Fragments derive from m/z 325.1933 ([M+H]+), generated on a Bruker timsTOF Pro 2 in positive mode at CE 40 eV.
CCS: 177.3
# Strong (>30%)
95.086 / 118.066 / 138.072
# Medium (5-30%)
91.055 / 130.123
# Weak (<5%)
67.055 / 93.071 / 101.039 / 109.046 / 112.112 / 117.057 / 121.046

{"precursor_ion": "C17H26FN2O3+", "diagnostic_ions": "91.055 = benzyl/tropylium", "formula": "C17H25FN2O3", "rdbe": "6", "groups": "alcohol; methoxy; urea; benzene ring; aryl fluoride", "smiles": "C1(CO)CCCCC1NC(=O)NCC(OC)c1ccc(F)cc1"}
